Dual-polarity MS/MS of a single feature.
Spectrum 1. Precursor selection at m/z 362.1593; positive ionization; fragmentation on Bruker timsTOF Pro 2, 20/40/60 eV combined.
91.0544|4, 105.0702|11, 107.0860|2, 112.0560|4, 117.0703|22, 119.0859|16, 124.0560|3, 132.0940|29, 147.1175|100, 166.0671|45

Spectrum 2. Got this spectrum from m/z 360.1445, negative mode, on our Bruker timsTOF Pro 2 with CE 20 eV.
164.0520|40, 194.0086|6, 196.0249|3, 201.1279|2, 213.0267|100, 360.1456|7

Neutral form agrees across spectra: 361.1520 from 362.1593 as [M+H]+; 361.1518 from 360.1445 as [M-H]-.
{"formula": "C20H24FNO2S", "fragments": "from the [M+H]+ precursor, 166.0671 C9H9FNO+, 119.0859 C9H11+, 117.0703 C9H9+, 112.0560 C6H7FN+, 91.0544 C7H7+", "name": "3-[(4-tert-butylphenyl)methanesulfinyl]-N-(4-fluorophenyl)propanamide", "smiles": "CC(C)(C)c1ccc(CS(=O)CCC(=O)Nc2ccc(F)cc2)cc1"}
